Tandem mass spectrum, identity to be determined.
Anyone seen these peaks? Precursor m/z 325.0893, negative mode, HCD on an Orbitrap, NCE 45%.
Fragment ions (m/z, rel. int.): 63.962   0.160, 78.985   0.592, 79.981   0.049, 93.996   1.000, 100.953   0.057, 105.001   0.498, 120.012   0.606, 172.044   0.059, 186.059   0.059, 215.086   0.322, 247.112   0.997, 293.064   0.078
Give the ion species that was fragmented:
[M-H]-
Which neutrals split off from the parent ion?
CH4O (methanol) to 293.064
Suggest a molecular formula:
C11H22N2O5S2
Structural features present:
methoxy; sulfonamide; piperidine
Please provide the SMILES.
COC1(CNS(=O)(=O)C2CC2)CCN(S(C)(=O)=O)CC1
